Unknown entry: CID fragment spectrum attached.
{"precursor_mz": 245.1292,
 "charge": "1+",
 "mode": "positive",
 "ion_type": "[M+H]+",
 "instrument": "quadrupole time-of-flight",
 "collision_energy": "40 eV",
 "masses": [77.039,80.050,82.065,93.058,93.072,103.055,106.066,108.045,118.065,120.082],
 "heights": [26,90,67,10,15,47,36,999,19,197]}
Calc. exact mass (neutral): 244.1212. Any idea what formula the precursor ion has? C14H17N2O2+. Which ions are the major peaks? 120.082 C8H10N+, 108.045 C6H6NO+, 80.050 C5H6N+. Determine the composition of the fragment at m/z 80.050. C5H6N+. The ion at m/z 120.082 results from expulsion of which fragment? C6H7NO2. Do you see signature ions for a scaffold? 77.039 = phenyl. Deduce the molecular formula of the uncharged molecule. C14H16N2O2. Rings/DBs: 8. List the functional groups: amide; alcohol; benzene ring. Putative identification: N-[4-(2-hydroxyethyl)phenyl]-2-methyl-1H-pyrrole-3-carboxamide. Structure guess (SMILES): Cc1[nH]ccc1C(=O)Nc1ccc(CCO)cc1.
